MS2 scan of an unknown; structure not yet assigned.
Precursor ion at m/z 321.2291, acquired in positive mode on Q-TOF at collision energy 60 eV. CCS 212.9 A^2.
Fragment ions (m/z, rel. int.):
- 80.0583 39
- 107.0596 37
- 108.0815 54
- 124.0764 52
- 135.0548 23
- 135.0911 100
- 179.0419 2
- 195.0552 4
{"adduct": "[M+H]+", "neutral_mass": "320.2212", "precursor_ion": "C17H29N4O2+", "formula": "C17H28N4O2", "rdbe": "6", "groups": "amide; alcohol; tertiary amine; pyrrolidine; pyrazole", "smiles": "C(C(=O)N1CCC(N(C)CCO)C1C)c1cnn2c1CCCC2"}
